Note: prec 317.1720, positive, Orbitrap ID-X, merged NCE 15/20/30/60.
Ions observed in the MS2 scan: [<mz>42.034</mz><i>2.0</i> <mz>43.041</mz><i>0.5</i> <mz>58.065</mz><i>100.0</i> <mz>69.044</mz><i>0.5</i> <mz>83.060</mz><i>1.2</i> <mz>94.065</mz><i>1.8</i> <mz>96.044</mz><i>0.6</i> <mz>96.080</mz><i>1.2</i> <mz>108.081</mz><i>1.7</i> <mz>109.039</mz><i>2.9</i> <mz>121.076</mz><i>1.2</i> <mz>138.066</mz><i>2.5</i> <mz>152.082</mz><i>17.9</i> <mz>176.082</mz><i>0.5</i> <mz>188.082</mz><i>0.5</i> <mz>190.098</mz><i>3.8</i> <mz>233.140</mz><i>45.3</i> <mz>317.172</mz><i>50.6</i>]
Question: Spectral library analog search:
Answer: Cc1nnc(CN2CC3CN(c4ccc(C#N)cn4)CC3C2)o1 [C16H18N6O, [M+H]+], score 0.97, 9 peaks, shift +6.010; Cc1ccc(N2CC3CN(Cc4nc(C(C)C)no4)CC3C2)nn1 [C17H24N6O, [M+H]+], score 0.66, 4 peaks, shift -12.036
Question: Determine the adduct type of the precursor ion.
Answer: [M+H]+
Question: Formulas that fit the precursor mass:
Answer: C15H20N6O2 (-0.2 ppm), C15H28N2OS2 (+1.3 ppm), C20H25FS (-4.4 ppm); 15 CHNOPSFCl formulas within 5 ppm
Question: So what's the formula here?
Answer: C15H20N6O2
Question: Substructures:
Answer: methoxy; tertiary amine; pyrrolidine; pyrimidine
Question: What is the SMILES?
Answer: COc1ccnc(N2CC3CN(Cc4nc(C)no4)CC3C2)n1
